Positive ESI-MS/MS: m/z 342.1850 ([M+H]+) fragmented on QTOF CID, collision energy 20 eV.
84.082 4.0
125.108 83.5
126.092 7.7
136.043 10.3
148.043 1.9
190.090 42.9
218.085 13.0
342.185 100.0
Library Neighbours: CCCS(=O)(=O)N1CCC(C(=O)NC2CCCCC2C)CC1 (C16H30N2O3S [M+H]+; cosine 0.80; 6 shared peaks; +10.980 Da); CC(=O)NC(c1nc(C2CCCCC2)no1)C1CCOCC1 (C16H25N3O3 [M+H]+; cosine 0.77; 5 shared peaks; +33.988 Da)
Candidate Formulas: C16H27N3O3S (+1.2 ppm), C16H25ClFN5 (-1.5 ppm), C14H29F2N3S2 (+1.8 ppm), C11H28ClN7OS (+3.7 ppm), C15H30Cl2FN3 (-6.9 ppm); 38 CHNOPSFCl formulas within 10 ppm
Formula: C16H27N3O3S
Fragments: 190.090 C8H16NO2S+; 136.043 C4H10NO2S+; 125.108 C7H13N2+
Smiles: CCCS(=O)(=O)N1CCC(c2nc(C3CCCCC3)no2)CC1
